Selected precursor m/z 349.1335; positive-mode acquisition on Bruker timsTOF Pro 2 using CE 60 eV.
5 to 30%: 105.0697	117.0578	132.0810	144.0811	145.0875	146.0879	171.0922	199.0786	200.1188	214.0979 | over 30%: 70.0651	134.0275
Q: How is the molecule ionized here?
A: [M+H]+
Q: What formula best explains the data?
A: C16H20N4O3S
Q: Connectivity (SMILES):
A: Cc1ccc(-n2cc(NC(=O)CN3CCCS3(=O)=O)cn2)c(C)c1
